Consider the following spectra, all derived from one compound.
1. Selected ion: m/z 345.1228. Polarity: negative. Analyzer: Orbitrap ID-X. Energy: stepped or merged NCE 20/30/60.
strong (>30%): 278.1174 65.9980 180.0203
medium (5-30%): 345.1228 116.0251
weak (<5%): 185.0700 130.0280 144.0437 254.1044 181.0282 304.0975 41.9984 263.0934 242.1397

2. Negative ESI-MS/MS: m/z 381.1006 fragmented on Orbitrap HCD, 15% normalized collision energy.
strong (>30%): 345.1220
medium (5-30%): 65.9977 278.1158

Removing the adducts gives 346.1301 from 345.1228 as [M-H]-, 346.1312 from 381.1006 as [M+Cl]-.
1. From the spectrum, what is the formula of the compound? C16H19ClN6O
2. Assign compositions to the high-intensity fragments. from the [M-H]- precursor, 278.1174 C13H17ClN5-; 185.0700 C9H7N5-; 130.0280 C6H2N4-; 116.0251 C6H2N3-; 65.9980 C3NO-
3. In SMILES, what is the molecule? CC1CCN(C(=O)CC#N)CC1N(C)c1nc(Cl)nc2[nH]ccc12
